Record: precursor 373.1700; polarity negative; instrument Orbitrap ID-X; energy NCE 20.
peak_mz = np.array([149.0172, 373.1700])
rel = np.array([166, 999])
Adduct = [M-H]-
Candidate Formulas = C19H26N4O2S (-1.0 ppm), C14H29F2N2O5P (-2.5 ppm), C18H30O6S (+2.6 ppm); 40 CHNOPSFCl formulas within 5 ppm
Formula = C19H26N4O2S
Groups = amide, tertiary amine, morpholine, thiophene, pyrazole
Smiles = CC(NC(=O)c1ccc(-c2ccn[nH]2)s1)C1(N2CCOCC2)CCCC1
